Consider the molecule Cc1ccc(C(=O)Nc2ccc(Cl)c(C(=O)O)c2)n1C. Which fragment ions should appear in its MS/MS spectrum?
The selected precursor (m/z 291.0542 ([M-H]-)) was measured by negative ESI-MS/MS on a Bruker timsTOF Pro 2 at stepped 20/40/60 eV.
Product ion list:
strong (>30%): 211.0879 [C13H11N2O-] 161.0719
medium (5-30%): 291.0545 [C14H12ClN2O3-] 247.0646 [C13H12ClN2O-]
weak (<5%): 90.0331 [C6H4N-]
Ion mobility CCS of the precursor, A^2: 175.9
